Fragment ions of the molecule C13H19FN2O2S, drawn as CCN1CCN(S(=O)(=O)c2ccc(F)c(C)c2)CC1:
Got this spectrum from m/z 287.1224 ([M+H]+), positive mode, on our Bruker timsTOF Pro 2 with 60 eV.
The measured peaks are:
70.0650,0.06(C4H8N+) 71.0727,0.02(C4H9N+) 72.0813,1.00(C4H10N+) 83.0289,0.03 83.0608,0.06(C4H7N2+) 84.0809,0.04(C5H10N+) 85.0769,0.04(C4H9N2+) 99.0921,0.55(C5H11N2+) 109.0448,0.09(C7H6F+) 113.1077,0.02(C6H13N2+)
Collision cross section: 163.6
